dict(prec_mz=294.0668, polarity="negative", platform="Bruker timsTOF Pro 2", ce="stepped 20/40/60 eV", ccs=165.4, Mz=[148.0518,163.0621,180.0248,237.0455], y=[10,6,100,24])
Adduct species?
[M-H]-
Formula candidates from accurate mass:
C11H13N5O3S (+0.6 ppm), C19H9N3O (-1.6 ppm), C9H10FN9S (-7.8 ppm), C8H15Cl2N7O (+8.7 ppm); 45 CHNOPSFCl formulas within 10 ppm
Give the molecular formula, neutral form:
C11H13N5O3S
2D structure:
n1(C)c(SCC(=O)NC(=O)NC)nnc1-c1ccco1
